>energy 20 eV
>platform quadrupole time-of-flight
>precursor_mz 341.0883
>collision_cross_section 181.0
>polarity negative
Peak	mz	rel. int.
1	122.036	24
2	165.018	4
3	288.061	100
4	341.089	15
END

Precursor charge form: [M-H]-. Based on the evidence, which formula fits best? C17H15FN4OS. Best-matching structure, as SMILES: Cc1cc(NC(=O)c2sc3ccc(F)cc3c2C)n(CCC#N)n1.
